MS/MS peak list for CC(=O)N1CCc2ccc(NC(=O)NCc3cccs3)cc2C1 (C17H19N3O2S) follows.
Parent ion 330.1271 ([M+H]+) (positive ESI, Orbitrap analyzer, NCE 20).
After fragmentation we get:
97.010 = 100 <C5H5S+>
190.097 = 16 <C10H12N3O+>
204.113 = 7 <C11H14N3O+>
217.097 = 44 <C12H13N2O2+>
232.108 = 19 <C12H14N3O2+>
246.124 = 35 <C13H16N3O2+>
330.125 = 4
